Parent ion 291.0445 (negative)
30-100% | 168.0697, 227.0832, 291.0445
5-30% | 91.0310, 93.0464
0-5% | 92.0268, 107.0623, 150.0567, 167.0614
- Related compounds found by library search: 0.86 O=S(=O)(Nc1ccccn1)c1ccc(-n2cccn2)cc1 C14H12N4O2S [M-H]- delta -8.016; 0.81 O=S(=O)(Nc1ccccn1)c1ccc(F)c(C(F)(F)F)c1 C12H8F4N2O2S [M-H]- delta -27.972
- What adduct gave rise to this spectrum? [M-H]-
- What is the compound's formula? C13H12N2O4S
- Precursor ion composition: C13H11N2O4S-
- Interpreted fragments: 93.0464 C5H5N2-, 91.0310 C5H3N2-
- Inferred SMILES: COC(=O)c1cccc(S(=O)(=O)Nc2ccccn2)c1
- Proposed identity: methyl 3-[(pyridin-2-yl)sulfamoyl]benzoate
- Instrument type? Bruker timsTOF Pro 2
- Collision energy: stepped 20/40/60 eV
- Collision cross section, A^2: 165.7
